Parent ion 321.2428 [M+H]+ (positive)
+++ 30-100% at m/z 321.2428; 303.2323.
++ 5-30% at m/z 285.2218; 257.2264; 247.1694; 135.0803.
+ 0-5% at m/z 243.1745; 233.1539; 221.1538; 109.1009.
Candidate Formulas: C13H32N6OS (-1.0 ppm), C20H32O3 (+1.2 ppm), C18H34F2S (+1.9 ppm), C15H33ClN4O (+3.9 ppm), C14H33N4O2P (+4.4 ppm); 6 CHNOPSFCl formulas within 5 ppm
Formula: C20H32O3
Precursor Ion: C20H33O3+
Neutral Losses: H2O (water) to 303.2323; H4O2 (two waters) to 285.2218
Name: DITERPENE DERIV 329
Smiles: CC1=CC(=O)CC2C1(C)CCC(C)C2(C)CCC(C)CC(=O)O
Main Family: Asteraceae
Instrument: Orbitrap ID-X
Collision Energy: NCE 20%
